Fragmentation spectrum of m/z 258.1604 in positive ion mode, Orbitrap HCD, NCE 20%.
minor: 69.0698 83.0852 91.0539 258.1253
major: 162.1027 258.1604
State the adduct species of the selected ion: [M+H]+. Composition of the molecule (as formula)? C15H19N3O. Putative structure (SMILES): CC(C(=O)N1c2ccncc2N2CCC1C2)C1CC1.
